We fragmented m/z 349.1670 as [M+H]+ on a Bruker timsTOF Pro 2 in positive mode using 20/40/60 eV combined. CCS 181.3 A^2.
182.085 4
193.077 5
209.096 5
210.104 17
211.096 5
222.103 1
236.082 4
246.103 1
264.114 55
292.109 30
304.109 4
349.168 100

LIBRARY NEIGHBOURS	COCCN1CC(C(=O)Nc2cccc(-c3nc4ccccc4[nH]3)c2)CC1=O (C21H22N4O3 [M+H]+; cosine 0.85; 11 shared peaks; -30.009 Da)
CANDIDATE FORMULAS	C20H20N4O2 (+3.2 ppm), C12H24N6O4S (+5.0 ppm), C17H26F2O3S (+7.6 ppm), C9H22F2N6O6 (+8.1 ppm); 59 CHNOPSFCl formulas within 10 ppm
FORMULA	C20H20N4O2
PRECURSOR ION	C20H21N4O2+
FRAGMENTS	292.109 C17H14N3O2+, 264.114 C16H14N3O+, 210.104 C13H12N3+
RDBE	13
SMILES	CCN1CC(C(=O)Nc2cccc(-c3nc4ccccc4[nH]3)c2)CC1=O
